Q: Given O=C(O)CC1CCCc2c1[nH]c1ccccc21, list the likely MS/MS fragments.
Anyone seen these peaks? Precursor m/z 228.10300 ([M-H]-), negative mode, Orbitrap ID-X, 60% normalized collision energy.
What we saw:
Peak m/z: 156.08173 168.08168 184.11298 169.08958 182.09727 166.06604 154.06610 182.06082
Relative intensity: 1000 752 144 60 45 44 39 31
assignment: [C11H10N-] [C12H10N-] [C13H14N-] [C12H11N-] [C13H12N-] [C12H8N-] [C11H8N-] [C12H8NO-]
